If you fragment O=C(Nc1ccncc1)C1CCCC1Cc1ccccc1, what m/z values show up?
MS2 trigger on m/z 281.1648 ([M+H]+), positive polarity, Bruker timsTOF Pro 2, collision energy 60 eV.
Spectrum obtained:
65.040 (3, C5H5+), 78.035 (10, C5H4N+), 91.055 (100, C7H7+), 95.061 (93, C5H7N2+), 96.045 (3, C5H6NO+), 115.055 (3, C9H7+), 117.071 (3, C9H9+)
Collision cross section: 167.7
